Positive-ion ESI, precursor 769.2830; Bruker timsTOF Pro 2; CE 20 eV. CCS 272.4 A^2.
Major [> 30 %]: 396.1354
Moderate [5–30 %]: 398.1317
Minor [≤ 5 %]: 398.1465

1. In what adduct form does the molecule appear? [2M+Na]+
2. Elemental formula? C19H23N3O3S
3. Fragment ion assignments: 396.1354 C19H23N3NaO3S+
